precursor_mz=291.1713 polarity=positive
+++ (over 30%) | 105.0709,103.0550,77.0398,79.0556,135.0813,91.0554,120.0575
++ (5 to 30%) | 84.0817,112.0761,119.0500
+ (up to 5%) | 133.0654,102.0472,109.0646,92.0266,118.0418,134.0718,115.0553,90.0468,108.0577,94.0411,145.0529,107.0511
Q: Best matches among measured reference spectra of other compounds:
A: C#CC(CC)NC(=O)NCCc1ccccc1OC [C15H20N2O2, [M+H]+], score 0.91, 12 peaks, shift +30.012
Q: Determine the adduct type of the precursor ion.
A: [M+H]+
Q: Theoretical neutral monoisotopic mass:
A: 290.1630
Q: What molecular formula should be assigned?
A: C16H22N2O3
Q: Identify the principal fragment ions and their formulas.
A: 135.0813 C9H11O+, 105.0709 C8H9+, 103.0550 C8H7+, 79.0556 C6H7+, 77.0398 C6H5+
Q: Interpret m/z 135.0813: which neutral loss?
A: C7H12N2O2
Q: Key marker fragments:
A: 91.0554 = benzyl/tropylium; 77.0398 = phenyl
Q: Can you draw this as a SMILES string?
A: O(C)c1ccc(CCNC(=O)C2(C(=O)NC)CCC2)cc1
Q: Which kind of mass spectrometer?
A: Bruker timsTOF Pro 2
Q: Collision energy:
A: 60 eV
Q: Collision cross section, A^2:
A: 168.3
